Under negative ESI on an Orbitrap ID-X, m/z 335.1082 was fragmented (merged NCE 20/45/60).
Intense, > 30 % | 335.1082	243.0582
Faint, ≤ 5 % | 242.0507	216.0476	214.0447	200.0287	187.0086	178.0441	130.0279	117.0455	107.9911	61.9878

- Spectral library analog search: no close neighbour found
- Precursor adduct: [M-H]-
- Give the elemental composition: C17H16N6S
- Give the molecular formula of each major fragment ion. 243.0582 C11H9N5S-
- Neutral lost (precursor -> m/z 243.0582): C6H6N
- Connectivity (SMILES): CCc1nc(Nc2cnn(Cc3ccccn3)c2)c2ccsc2n1
